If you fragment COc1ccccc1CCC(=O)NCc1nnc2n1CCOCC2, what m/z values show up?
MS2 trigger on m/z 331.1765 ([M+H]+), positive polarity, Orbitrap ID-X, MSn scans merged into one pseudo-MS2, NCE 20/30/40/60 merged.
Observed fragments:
data = [(54.0338, 15), (91.0542, 7), (96.0556, 35), (121.0647, 7), (140.0818, 46), (152.0818, 43), (169.1084, 100), (331.1761, 12)]
